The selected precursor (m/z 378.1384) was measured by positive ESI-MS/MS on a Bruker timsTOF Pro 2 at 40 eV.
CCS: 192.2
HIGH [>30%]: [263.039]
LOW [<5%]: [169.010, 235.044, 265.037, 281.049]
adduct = [M+H]+
formula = C19H21ClFN3O2
smiles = CC(C)(O)C1CN(C(=O)c2nn(-c3ccc(Cl)cc3F)c3c2CCC3)C1
name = 2-{1-[1-(4-chloro-2-fluorophenyl)-1H,4H,5H,6H-cyclopenta[c]pyrazole-3-carbonyl]azetidin-3-yl}propan-2-ol
